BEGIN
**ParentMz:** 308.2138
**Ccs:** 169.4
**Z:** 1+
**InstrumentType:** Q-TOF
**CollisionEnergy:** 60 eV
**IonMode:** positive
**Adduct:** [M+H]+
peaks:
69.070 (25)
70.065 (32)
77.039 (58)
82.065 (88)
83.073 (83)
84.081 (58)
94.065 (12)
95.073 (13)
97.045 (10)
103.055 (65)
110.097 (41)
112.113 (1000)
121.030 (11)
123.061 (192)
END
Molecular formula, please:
C17H26FN3O
Molecular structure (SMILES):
Cc1ccc(CNC(=O)N(C)CC2CCN(C)CC2)cc1F
